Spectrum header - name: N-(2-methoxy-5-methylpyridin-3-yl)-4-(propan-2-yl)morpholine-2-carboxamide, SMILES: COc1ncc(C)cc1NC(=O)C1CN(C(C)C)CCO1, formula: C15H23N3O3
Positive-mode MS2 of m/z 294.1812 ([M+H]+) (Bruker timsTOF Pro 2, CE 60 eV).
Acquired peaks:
80.0503 35 C5H6N+
86.0608 379 C4H8NO+
95.0607 169 C5H7N2+
96.0685 194 C5H8N2+
107.0610 42 C6H7N2+
124.0635 1000 C6H8N2O+
139.0873 57 C7H11N2O+
150.0431 40 C7H6N2O2+
